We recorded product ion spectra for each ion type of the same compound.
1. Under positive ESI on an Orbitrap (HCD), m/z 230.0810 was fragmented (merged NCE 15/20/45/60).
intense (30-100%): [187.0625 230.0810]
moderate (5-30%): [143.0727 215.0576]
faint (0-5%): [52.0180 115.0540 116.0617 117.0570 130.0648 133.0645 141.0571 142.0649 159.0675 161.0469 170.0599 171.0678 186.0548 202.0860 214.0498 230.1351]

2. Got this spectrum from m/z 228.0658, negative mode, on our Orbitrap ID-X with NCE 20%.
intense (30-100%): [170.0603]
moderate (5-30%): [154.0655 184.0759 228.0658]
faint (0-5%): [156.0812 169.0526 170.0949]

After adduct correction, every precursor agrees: 229.0737 from 230.0810 as [M+H]+, 229.0731 from 228.0658 as [M-H]-.
formula	C13H11NO3
fragments	from the [M-H]- precursor, 184.0759 C12H10NO-, 170.0603 C11H8NO-, 154.0655 C11H8N-
smiles	COc1ccc(-c2cncc(C(=O)O)c2)cc1
